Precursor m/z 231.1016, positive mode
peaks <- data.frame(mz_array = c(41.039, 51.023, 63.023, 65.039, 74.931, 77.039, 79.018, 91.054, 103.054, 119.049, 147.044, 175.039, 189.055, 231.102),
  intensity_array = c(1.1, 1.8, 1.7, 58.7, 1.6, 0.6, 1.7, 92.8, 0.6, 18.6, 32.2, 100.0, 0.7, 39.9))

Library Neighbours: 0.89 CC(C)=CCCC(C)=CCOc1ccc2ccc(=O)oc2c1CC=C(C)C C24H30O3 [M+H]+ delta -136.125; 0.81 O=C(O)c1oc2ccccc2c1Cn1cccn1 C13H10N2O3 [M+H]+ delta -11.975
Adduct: [M+H]+
Formula: C14H14O3
Class: Phenylpropanoids and polyketides > Coumarins and derivatives
Groups: benzene ring
Smiles: CC1(C)CCc2c(ccc3ccc(=O)oc23)O1
Name: Dihydroseselin
Instrument: Orbitrap ID-X, MSn scans merged into one pseudo-MS2
Collision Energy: NCE 20/30/40/60 merged
